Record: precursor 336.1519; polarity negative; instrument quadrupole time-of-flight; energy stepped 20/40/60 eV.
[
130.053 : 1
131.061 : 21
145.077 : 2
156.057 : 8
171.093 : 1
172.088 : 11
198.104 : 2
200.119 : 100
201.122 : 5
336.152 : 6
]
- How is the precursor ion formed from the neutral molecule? [M-H]-
- Which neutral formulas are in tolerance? C20H20FN3O (+0.4 ppm), C12H21F6N3O (+0.9 ppm), C14H27NO6S (+9.7 ppm); 38 CHNOPSFCl formulas within 10 ppm
- Predicted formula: C20H20FN3O
- Note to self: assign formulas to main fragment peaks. 200.119 C12H14N3-, 172.088 C10H10N3-, 131.061 C8H7N2-
- Structure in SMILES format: n1c(C2CCCN2C(=O)Cc2ccc(F)cc2)[nH]c2ccc(C)cc12
